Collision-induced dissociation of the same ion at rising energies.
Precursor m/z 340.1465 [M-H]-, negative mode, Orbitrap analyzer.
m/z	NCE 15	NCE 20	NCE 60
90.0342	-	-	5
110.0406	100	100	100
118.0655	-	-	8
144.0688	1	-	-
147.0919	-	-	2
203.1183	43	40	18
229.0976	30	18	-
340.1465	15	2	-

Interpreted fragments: 229.0976 C13H13N2O2-; 203.1183 C12H15N2O-; 110.0406 C6H5FN-
Molecular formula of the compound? C19H20FN3O2
Assigned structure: CCC(=O)N1CCc2ccc(NC(=O)Nc3ccccc3F)cc2C1
